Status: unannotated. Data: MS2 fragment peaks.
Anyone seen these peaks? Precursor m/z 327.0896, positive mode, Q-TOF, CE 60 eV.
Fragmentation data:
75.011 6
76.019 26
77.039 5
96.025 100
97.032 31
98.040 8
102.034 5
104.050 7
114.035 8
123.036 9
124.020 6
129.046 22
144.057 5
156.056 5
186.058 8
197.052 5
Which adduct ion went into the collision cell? [M+H]+. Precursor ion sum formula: C16H12FN4O3+. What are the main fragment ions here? 123.036 C6H4FN2+, 97.032 C5H4FN+, 96.025 C5H3FN+. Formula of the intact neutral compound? C16H11FN4O3. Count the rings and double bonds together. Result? 13. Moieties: amide; benzene ring; pyridine; pyrazole; aryl fluoride. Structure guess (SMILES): O=C(Nc1[nH]ncc1-c1ccc2c(c1)OCO2)c1cncc(F)c1. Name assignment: N-[4-(1,3-dioxaindan-5-yl)-1H-pyrazol-5-yl]-5-fluoropyridine-3-carboxamide.
